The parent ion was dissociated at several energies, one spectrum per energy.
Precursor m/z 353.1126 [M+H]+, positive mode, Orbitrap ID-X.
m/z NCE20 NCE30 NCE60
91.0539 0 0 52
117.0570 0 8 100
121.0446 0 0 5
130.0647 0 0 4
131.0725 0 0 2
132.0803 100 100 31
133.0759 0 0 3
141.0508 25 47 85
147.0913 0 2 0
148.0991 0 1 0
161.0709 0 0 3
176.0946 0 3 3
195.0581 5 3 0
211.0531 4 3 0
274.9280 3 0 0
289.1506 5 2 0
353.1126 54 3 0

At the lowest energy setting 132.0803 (C9H10N+) is the base peak; at the highest, 117.0570 (C8H7N+) is.
Fragmentation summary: 141.0508 C8H7F2+, 132.0803 C9H10N+, 117.0570 C8H7N+, 91.0539 C7H7+
Molecular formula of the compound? C17H18F2N2O2S
Report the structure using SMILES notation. O=S(=O)(Cc1ccc(C(F)F)cc1)NCC1(c2ccccn2)CC1
